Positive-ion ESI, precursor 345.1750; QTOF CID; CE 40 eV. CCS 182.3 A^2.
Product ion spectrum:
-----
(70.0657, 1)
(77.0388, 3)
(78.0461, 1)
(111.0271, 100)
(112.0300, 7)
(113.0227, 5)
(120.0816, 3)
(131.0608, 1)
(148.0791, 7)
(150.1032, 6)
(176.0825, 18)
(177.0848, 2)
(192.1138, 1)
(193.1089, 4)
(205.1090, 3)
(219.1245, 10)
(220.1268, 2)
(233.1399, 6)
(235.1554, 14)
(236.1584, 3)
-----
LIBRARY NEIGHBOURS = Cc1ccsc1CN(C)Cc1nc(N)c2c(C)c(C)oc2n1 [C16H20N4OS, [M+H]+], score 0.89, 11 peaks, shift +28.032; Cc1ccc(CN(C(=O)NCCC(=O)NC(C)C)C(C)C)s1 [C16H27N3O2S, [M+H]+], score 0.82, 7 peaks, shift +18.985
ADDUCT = [M+H]+
FORMULA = C18H24N4OS
FRAGMENTS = 235.1554 C12H19N4O+, 219.1245 C11H15N4O+, 176.0825 C9H10N3O+, 150.1032 C8H12N3+, 111.0271 C6H7S+
SMILES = Cc1ccsc1CN(C(=O)c1ccc(N2CCCC2)nn1)C(C)C
